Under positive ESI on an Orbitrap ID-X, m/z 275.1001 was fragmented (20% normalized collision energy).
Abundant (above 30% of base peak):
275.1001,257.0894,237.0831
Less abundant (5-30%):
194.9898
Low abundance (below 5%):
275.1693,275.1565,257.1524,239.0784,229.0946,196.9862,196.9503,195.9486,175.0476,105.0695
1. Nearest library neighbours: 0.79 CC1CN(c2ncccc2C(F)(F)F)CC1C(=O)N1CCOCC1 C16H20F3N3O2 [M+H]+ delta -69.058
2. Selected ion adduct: [M+H]+
3. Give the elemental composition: C12H13F3N2O2
4. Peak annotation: 257.0894 C12H12F3N2O+; 237.0831 C12H11F2N2O+; 229.0946 C11H12F3N2+
5. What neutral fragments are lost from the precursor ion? H2O (water) to 257.0894; CH2O2 (formic acid (or H2O + CO)) to 229.0946
6. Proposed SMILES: CC1CN(c2ncccc2C(F)(F)F)CC1C(=O)O
